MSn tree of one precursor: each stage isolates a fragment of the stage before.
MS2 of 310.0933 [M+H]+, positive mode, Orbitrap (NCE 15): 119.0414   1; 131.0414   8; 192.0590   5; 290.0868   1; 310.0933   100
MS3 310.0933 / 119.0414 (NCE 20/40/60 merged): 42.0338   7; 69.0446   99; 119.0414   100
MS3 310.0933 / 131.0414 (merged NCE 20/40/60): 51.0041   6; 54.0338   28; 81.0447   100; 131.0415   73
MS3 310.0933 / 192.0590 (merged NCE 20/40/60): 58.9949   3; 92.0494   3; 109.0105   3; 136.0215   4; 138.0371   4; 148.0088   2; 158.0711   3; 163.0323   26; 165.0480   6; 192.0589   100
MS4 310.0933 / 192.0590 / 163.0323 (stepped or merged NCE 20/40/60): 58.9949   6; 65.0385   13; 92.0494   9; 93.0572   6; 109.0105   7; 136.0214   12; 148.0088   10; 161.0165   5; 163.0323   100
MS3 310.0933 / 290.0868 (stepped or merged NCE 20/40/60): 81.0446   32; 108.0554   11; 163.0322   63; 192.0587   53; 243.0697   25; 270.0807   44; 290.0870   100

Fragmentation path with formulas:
C13H14F2N5S+, minus C9H9N3S gives C4H5F2N2+
C13H14F2N5S+, minus C8H9N3S gives C5H5F2N2+
C13H14F2N5S+, minus C4H4F2N2 gives C9H10N3S+, minus CH3N gives C8H7N2S+
C13H14F2N5S+, minus FH gives C13H13FN5S+
Formula	C13H13F2N5S
Smiles	FC(F)n1ccnc1CNc1ncnc2sc(C)c(C)c12
